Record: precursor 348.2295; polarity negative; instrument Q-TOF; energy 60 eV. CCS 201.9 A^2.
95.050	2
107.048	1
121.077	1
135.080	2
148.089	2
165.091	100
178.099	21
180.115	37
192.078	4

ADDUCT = [M-H]-
FORMULA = C19H31N3O3
FRAGMENTS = 192.078 C9H10N3O2-; 180.115 C9H14N3O-; 178.099 C9H12N3O-; 165.091 C10H13O2-
RDBE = 6
SMILES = CC(C)C1CC(CC(=O)Nc2cc(C3CCCOC3)nn2C)CCO1
